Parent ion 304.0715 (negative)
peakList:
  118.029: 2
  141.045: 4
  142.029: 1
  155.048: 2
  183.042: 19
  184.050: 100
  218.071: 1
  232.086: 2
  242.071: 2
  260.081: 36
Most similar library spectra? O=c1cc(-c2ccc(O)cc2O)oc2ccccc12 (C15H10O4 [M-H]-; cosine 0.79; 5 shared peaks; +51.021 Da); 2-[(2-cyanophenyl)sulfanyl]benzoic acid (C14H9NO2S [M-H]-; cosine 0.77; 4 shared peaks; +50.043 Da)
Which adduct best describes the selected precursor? [M-H]-
Formulas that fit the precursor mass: C9H15N5O5S (-2.0 ppm), C8H19NO9S (+2.4 ppm), C15H10F3N3O (+3.9 ppm), C17H11N3O3 (-4.1 ppm), C8H13FN7O3P (-4.5 ppm); 30 CHNOPSFCl formulas within 5 ppm
Which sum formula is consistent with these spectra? C17H11N3O3
Chemical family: Benzene and substituted derivatives / Benzoic acids and derivatives
Compound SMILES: O=C(O)c1cccc(Nc2ncnc3c2oc2ccccc23)c1
Instrument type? Orbitrap ID-X
Energy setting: NCE 45
